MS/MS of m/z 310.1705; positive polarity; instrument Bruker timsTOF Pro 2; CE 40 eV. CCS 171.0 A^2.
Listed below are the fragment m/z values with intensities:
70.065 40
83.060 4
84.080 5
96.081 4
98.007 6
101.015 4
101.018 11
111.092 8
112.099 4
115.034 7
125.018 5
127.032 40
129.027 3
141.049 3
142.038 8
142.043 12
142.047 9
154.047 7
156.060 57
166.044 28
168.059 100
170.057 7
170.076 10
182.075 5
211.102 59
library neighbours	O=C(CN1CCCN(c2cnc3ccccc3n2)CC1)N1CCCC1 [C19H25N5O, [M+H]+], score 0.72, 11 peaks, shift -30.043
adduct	[M+H]+
formula	C14H23N5OS
fragments	211.102 C9H15N4S+; 168.059 C7H10N3S+; 156.060 C6H10N3S+; 127.032 C5H7N2S+; 70.065 C4H8N+
smiles	Cc1nsc(N2CCCN(CC(=O)NCC3CC3)CC2)n1
